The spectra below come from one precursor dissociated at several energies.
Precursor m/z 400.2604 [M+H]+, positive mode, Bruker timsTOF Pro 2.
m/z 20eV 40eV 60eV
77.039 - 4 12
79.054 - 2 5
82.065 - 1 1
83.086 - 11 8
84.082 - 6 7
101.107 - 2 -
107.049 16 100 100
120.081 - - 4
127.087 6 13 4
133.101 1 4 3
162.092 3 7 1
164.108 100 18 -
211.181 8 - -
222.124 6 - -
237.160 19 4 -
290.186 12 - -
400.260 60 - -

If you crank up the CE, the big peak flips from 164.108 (C10H14NO+) to 107.049 (C7H7O+).
FRAGMENTS	290.186 C16H24N3O2+; 237.160 C13H21N2O2+; 164.108 C10H14NO+; 127.087 C6H11N2O+; 107.049 C7H7O+; 83.086 C6H11+; 77.039 C6H5+
FORMULA	C23H33N3O3
SMILES	O=C(C1CCCCC1)N1CCC(NC(=O)N(Cc2cccc(O)c2)C2CC2)CC1
